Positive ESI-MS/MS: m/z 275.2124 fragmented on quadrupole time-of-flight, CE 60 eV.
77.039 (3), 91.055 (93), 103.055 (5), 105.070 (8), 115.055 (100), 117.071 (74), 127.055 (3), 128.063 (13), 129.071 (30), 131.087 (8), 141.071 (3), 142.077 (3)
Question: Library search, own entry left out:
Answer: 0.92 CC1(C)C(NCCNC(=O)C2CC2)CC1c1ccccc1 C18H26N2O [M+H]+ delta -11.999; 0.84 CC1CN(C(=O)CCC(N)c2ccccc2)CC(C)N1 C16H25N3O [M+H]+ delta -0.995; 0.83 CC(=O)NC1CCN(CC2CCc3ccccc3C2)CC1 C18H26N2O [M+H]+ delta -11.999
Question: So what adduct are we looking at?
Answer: [M+H]+
Question: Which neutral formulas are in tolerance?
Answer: C14H27FN2O2 (-1.9 ppm), C17H26N2O (+2.2 ppm), C15H31O2P (-3.8 ppm), C16H31ClO (-4.4 ppm), C10H23FN8 (+7.9 ppm)
Question: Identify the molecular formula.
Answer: C17H26N2O
Question: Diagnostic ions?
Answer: 91.055 = benzyl/tropylium, 77.039 = phenyl
Question: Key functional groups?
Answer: amide, secondary amine, benzene ring
Question: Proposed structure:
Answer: CC(C)(CNC1CC(c2ccccc2)C1(C)C)C(N)=O
